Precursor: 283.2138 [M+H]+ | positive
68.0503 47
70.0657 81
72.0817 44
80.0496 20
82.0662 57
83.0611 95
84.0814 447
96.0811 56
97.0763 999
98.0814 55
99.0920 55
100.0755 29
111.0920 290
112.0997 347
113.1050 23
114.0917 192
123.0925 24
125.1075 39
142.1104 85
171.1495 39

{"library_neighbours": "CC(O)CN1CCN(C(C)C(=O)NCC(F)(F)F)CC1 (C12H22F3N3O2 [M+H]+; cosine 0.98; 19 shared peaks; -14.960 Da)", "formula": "C14H26N4O2", "name": "N-(2-cyanoethyl)-2-[4-(2-hydroxypropyl)piperazin-1-yl]-N-methylpropanamide", "smiles": "CC(O)CN1CCN(C(C)C(=O)N(C)CCC#N)CC1", "instrument": "Bruker timsTOF Pro 2", "collision_energy": "60 eV", "ccs": "163.0"}
